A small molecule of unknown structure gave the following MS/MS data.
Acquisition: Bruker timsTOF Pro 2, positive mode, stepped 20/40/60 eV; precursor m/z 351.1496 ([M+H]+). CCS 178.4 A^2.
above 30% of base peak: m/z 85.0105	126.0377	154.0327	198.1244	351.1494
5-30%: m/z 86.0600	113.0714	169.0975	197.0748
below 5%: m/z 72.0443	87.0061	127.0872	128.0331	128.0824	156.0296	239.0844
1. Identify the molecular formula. C16H22N4O3S
2. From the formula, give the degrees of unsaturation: 8
3. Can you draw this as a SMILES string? n1nc(C(C)C)oc1C1CN(C(=O)Cc2nc(C)sc2C)CCO1
